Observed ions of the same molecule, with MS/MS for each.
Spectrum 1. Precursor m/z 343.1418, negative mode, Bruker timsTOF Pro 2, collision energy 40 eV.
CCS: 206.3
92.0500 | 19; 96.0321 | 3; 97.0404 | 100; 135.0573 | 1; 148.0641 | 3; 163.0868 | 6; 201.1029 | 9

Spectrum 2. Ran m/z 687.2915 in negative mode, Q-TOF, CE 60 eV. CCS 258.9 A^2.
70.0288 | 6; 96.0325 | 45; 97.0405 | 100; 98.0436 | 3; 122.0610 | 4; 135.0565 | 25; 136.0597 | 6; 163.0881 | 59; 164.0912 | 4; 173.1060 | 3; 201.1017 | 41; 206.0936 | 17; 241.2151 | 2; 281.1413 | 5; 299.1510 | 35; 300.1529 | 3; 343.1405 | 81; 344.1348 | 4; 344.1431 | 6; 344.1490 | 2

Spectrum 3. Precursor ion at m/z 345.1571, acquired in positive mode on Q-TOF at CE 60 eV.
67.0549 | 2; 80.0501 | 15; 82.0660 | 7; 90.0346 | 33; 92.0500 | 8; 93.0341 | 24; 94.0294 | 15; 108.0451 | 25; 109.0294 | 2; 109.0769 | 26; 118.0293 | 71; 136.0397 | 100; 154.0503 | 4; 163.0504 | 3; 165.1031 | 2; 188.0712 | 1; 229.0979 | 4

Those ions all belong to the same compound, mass 344.1491 from 343.1418 as [M-H]-; 344.1494 from 687.2915 as [2M-H]-; 344.1498 from 345.1571 as [M+H]+.
Assigned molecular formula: C17H20N4O4
What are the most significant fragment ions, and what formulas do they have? from the [2M-H]- precursor, 299.1510 C16H19N4O2-, 201.1017 C12H13N2O-, 163.0881 C9H11N2O-, 135.0565 C7H7N2O-, 97.0405 C4H5N2O-
2D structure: CCc1nc(C2(NC(=O)c3ccc(C(=O)O)c(C)n3)CCCC2)no1
